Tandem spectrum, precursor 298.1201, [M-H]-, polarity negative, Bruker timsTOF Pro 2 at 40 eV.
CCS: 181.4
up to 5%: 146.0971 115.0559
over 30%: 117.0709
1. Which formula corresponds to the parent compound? C16H17N3O3
2. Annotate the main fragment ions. 117.0709 C9H9-
3. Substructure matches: carboxylic acid; amide; benzene ring; pyrrolidine; pyrazole
4. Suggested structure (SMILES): N1(C(=O)c2cnn(C)c2)CC(C(=O)O)C(c2ccccc2)C1
